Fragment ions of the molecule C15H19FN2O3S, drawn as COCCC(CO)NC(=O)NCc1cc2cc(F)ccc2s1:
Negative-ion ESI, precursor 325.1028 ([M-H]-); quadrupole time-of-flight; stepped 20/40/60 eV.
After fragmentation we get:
151.002 999
144.067 882
325.104 794
180.030 445
206.007 190
282.096 63
223.035 23
